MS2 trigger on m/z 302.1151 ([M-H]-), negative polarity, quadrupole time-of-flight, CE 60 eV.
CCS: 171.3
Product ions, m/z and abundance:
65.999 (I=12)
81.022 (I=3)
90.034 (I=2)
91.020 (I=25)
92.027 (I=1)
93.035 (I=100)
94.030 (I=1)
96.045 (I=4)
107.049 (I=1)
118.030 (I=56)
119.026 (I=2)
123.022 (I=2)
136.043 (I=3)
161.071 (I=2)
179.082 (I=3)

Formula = C15H17N3O4
Smiles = Cc1noc(C)c1C(=O)NCCNC(=O)c1ccccc1O
